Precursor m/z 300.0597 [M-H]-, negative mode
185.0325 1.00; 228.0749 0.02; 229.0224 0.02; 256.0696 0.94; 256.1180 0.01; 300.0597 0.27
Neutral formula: C12H10F3N3O3. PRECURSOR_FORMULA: C12H9F3N3O3-. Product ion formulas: 256.0696 C11H9F3N3O-; 185.0325 C8H4F3N2-. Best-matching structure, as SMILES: CC(NC(=O)c1ccn2cc(C(F)(F)F)nc2c1)C(=O)O. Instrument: Orbitrap ID-X. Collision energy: NCE 20.
